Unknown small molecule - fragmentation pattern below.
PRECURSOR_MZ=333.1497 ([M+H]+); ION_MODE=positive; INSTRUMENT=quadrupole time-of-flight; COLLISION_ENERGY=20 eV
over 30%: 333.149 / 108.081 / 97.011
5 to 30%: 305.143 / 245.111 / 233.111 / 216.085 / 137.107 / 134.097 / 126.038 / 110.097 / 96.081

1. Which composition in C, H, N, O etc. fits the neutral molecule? C15H20N6OS
2. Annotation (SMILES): O=C(Cn1cnnn1)N(Cc1ccsc1)C1CC12CCNCC2
